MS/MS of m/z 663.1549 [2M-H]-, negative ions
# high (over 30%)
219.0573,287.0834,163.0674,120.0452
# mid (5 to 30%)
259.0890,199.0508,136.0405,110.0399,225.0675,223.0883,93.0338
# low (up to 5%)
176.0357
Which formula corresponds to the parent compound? C16H13FN2O5. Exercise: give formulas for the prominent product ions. 287.0834 C15H12FN2O3-, 219.0573 C11H8FN2O2-, 163.0674 C9H8FN2-. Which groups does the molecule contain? carboxylic acid, amide, lactam, benzene ring, furan, aryl fluoride. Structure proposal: O=C(O)c1ccc(C(=O)NC2CCN(c3ccccc3F)C2=O)o1. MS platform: Bruker timsTOF Pro 2. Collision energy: 60 eV. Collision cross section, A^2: 248.9.
